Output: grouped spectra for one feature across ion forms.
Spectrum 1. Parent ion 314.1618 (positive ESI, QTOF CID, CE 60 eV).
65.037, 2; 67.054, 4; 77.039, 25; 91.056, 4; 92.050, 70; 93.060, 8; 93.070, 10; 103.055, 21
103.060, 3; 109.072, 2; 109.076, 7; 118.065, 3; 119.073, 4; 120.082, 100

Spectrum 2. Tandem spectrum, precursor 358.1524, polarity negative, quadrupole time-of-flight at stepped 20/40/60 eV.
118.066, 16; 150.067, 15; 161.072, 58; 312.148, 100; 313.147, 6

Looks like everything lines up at 313.1545 from 314.1618 as [M+H]+, 313.1542 from 358.1524 as [M+HCOO]- neutral.
Q: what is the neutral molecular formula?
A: C16H19N5O2
Q: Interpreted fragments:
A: from the [M+HCOO]- precursor, 312.148 C16H18N5O2-, 161.072 C9H9N2O-, 150.067 C7H8N3O-, 118.066 C8H8N-
Q: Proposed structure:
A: CC(NC(=O)NCc1ccccn1)c1ccc(NC(N)=O)cc1
Q: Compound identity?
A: 1-{1-[4-(carbamoylamino)phenyl]ethyl}-3-[(pyridin-2-yl)methyl]urea
